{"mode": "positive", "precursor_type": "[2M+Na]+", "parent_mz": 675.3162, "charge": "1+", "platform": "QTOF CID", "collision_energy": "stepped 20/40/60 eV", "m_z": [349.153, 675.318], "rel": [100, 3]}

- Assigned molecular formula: C19H22N2O3
